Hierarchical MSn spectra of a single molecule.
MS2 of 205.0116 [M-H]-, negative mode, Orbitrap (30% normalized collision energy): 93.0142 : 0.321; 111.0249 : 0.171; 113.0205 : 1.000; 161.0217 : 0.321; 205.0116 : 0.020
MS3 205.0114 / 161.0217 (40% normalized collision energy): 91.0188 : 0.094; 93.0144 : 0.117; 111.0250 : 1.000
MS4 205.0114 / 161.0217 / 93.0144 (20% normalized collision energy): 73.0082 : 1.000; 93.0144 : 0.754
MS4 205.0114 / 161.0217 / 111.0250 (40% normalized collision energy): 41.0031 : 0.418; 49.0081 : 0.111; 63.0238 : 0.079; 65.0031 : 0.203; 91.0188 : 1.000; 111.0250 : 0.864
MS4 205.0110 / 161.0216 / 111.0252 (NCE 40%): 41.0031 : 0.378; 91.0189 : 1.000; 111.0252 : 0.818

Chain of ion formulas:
C8H4F3O3-, minus CO2 gives C7H4F3O-, minus CH2F2O gives C6H2F-
C8H4F3O3-, minus CO2 gives C7H4F3O-, minus CF2 gives C6H4FO-
C8H4F3O3-, minus CO2 gives C7H4F3O-, minus CF2 gives C6H4FO-
formula: C8H5F3O3
smiles: O=C(O)c1cc(F)cc(OC(F)F)c1
name: 3-(difluoromethoxy)-5-fluorobenzoic acid
